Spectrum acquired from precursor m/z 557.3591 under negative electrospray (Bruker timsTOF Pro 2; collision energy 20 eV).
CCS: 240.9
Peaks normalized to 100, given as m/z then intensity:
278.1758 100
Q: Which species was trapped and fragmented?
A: [2M-H]-
Q: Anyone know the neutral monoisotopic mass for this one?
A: 279.1834
Q: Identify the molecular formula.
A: C16H25NO3
Q: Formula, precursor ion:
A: C32H49N2O6-
Q: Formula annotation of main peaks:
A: 278.1758 C16H24NO3-
